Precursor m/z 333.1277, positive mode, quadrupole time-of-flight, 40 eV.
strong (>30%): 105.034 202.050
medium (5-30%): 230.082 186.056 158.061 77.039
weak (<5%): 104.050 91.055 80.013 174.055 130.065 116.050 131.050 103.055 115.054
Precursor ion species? [M+H]+. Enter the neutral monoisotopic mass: 332.1195. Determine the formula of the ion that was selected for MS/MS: C17H21N2O3S+. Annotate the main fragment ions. 230.082 C13H12NO3+; 202.050 C11H8NO3+; 186.056 C11H8NO2+. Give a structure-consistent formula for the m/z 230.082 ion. C13H12NO3+. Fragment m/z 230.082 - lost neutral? C4H9NS. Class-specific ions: 77.039 = phenyl. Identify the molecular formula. C17H20N2O3S. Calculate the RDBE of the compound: 9. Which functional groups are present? ester, tertiary amine, thioether, benzene ring. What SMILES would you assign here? CCOC(=O)c1nc(-c2ccccc2)oc1CN1CCSCC1. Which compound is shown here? ethyl 2-phenyl-5-[(thiomorpholin-4-yl)methyl]-1,3-oxazole-4-carboxylate.
